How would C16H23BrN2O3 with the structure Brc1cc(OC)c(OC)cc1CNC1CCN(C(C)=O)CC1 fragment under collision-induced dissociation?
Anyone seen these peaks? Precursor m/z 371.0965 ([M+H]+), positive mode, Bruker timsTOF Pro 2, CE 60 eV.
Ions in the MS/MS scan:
STRONG: 228.987, 184.960, 107.050 | MEDIUM: 212.956, 183.952, 182.945, 168.965, 167.958, 150.068, 135.044, 89.040, 79.055, 77.039
Collision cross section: 179.6
